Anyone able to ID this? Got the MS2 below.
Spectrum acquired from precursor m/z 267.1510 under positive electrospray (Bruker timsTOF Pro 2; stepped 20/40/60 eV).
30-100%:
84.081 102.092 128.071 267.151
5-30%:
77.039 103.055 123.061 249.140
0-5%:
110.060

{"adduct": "[M+H]+", "formula": "C14H19FN2O2", "groups": "alcohol, urea, benzene ring, piperidine, aryl fluoride", "smiles": "O=C(NCCc1ccc(F)cc1)N1CCC(O)CC1", "name": "N-[2-(4-fluorophenyl)ethyl]-4-hydroxypiperidine-1-carboxamide"}
